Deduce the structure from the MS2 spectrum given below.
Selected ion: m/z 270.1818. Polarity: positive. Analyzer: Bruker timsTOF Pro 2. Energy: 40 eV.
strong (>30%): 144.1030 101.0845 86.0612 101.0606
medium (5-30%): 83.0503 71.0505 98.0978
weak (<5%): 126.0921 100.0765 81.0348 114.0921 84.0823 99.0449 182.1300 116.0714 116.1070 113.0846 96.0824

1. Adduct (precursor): [M+H]+
2. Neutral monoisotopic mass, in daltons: 269.1739
3. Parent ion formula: C13H24N3O3+
4. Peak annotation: 144.1030 C7H14NO2+; 101.0845 C5H11NO+; 86.0612 C4H8NO+
5. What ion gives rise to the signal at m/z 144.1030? C7H14NO2+
6. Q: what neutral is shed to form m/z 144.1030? C6H10N2O
7. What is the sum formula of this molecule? C13H23N3O3
8. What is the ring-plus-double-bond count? 4
9. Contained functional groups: alcohol, tertiary amine
10. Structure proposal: CN(Cc1noc(C(C)(C)C)n1)C1(CO)CCOC1
